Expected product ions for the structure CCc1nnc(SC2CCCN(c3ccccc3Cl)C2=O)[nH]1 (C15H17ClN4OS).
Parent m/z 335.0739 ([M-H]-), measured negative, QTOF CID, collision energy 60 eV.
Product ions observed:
dominant [above 30% of base peak]: 128.0290, 127.0213, 99.0145, 96.0577
intermediate [5-30%]: 102.0370
CCS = 175.4
